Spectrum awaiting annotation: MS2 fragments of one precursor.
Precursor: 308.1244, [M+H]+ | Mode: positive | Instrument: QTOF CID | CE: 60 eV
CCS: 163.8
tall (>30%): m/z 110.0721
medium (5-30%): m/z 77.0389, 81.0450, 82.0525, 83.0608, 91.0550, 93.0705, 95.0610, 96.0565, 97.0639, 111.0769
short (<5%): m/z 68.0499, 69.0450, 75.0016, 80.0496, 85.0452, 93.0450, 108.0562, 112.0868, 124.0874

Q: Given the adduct [M+H]+, what is the neutral mass? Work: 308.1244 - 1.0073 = 307.1171 Da.
Considering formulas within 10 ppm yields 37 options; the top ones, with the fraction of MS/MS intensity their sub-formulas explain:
C10H13F4N7 +0.9 ppm, 95%
C12H19F2N3O2S +1.7 ppm, 96%
C15H21N3S2 -1.8 ppm, 95%
C15H18FN3OS +5.4 ppm, 96%
C12H22FN3OS2 -5.6 ppm, 96%
C15H18FN3OS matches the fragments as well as C12H19F2N3O2S; still, the formula is C12H19F2N3O2S (+1.7 ppm, RDBE 4).
Peak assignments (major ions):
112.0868 C5H10N3+, loss of C7H10F2O2S
93.0450 C5H5N2+, loss of C7H15F2NO2S
83.0608 C4H7N2+, loss of C8H13F2NO2S
82.0525 C4H6N2+, loss of C8H14F2NO2S
81.0450 C4H5N2+, loss of C8H15F2NO2S
77.0389 C6H5+, loss of C6H15F2N3O2S
Our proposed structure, CN(c1ccn(C)n1)S(=O)(=O)CC1CCCCC1(F)F, matches the formula C12H19F2N3O2S.
